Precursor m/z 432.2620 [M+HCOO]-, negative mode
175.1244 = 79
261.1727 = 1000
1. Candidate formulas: C21H33N5O2 (+1.0 ppm), C18H34FN5O3 (-2.0 ppm), C20H38ClN3O2 (-3.8 ppm), C15H35F2N5O4 (-4.9 ppm); 20 CHNOPSFCl formulas within 10 ppm
2. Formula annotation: C21H33N5O2
3. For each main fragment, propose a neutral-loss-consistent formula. 261.1727 C14H21N4O-; 175.1244 C11H15N2-
4. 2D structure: CC1CCCN(c2cc(C(=O)NCCNC(=O)NC3CCCCC3)ccn2)C1
5. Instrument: Bruker timsTOF Pro 2
6. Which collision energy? 40 eV
7. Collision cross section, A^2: 212.7
